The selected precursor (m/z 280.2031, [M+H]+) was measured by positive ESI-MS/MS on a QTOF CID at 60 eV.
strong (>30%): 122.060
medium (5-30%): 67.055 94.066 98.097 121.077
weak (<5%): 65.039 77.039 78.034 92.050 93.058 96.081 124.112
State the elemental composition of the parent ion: C15H26N3O2+. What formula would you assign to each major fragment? 122.060 C7H8NO+; 121.077 C7H9N2+; 98.097 C6H12N+; 94.066 C6H8N+; 93.058 C6H7N+; 77.039 C6H5+; 67.055 C5H7+. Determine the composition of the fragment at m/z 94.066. C6H8N+. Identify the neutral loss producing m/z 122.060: C8H18N2O. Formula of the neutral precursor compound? C15H25N3O2. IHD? 5. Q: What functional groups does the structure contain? amide; alcohol; tertiary amine; piperidine. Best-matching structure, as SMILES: Cc1ccc(C(=O)NC(CO)CN2CCCCC2)n1C. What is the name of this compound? N-[1-hydroxy-3-(piperidin-1-yl)propan-2-yl]-1,5-dimethyl-1H-pyrrole-2-carboxamide.
